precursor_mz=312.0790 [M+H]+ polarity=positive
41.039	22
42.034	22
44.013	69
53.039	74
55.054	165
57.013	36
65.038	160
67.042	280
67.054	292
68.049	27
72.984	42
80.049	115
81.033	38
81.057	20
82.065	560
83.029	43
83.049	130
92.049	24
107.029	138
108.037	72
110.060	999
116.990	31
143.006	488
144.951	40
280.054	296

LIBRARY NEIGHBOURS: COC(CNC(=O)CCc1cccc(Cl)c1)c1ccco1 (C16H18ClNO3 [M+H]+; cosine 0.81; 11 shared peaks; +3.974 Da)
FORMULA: C15H15ClFNO3
FRAGMENTS: 143.006 C7H5ClF+, 110.060 C6H8NO+, 82.065 C5H8N+
SMILES: COC(CNC(=O)Cc1c(F)cccc1Cl)c1ccco1
INSTRUMENT: Orbitrap ID-X, MSn scans merged into one pseudo-MS2
COLLISION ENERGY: stepped or merged NCE 20/30/40/60
